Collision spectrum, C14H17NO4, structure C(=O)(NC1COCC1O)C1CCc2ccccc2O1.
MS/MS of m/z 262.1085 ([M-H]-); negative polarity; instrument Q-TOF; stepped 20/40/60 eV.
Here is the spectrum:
115.0550 4 C9H7-
131.0503 3 C9H7O-
133.0657 70 C9H9O-
159.0448 6 C10H7O2-
174.0918 4 C11H12NO-
202.0874 22 C12H12NO2-
234.1134 4 C13H16NO3-
262.1088 100 C14H16NO4-
